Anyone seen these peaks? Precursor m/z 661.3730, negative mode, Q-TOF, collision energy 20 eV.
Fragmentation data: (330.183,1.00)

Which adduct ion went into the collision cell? [2M-H]-
Mass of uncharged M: 331.1896
What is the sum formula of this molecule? C18H25N3O3
